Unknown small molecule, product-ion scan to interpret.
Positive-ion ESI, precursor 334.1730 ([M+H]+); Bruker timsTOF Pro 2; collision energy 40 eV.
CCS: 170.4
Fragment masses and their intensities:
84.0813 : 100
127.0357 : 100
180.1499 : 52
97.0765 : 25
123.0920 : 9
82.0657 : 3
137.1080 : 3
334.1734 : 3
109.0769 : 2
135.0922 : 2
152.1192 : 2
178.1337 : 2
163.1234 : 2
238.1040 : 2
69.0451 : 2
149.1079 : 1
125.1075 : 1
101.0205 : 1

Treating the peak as [M+H]+ leaves a neutral of 334.1730 - 1.0073 = 333.1657 Da.
Mass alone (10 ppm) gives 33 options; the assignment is C18H21F2N3O, error +1.4 ppm, RDBE 9.
Main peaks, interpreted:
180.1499 C10H18N3+, loss of C8H4F2O
127.0357 C7H5F2+, loss of C11H17N3O
123.0920 C7H11N2+, loss of C11H11F2NO
97.0765 C5H9N2+, loss of C13H13F2NO
84.0813 C5H10N+, loss of C13H12F2N2O; tetrahydropyridinium (piperidine type)
Substructures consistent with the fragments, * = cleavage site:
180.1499 *N1CCC(c2cnn(CC)c2)CC1
127.0357 *Cc1cc(F)ccc1F
97.0765 *c1cnn(CC)c1
84.0813 *C1CCN(*)CC1
Confirmed: CCn1cc(C2CCN(C(=O)Cc3cc(F)ccc3F)CC2)cn1 (C18H21F2N3O).
